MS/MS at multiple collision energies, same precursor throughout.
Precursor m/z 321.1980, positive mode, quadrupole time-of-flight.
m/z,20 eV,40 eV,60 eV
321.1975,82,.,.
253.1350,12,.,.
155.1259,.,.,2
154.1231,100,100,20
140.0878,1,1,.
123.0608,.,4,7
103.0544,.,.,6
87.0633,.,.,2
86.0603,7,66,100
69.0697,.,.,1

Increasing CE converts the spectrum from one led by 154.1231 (C9H16NO+) to one led by 86.0603 (C4H8NO+).
{"adduct": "[M+H]+", "fragments": "253.1350 C13H18FN2O2+; 154.1231 C9H16NO+; 86.0603 C4H8NO+", "formula": "C18H25FN2O2", "smiles": "N1(C2CCCC2)CCOCC1C(=O)NCCc1cccc(F)c1"}
